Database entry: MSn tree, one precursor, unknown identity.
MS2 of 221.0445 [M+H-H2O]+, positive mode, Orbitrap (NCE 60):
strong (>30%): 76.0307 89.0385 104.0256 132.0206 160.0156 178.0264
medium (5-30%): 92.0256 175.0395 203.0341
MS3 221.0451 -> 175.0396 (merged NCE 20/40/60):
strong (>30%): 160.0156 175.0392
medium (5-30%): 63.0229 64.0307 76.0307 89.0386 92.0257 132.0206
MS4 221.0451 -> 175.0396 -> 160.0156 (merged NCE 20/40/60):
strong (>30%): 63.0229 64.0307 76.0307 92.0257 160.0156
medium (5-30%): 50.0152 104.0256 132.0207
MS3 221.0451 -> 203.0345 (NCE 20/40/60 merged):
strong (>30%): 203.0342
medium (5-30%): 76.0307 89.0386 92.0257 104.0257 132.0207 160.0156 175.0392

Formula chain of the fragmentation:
C11H9O5+ -(CH2O2)-> C10H7O3+ -(CH3)-> C9H4O3+
C11H9O5+ -(H2O)-> C11H7O4+
What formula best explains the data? C11H10O6. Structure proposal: COc1cc2c(c(O)c1C(=O)O)C(=O)OCC2.
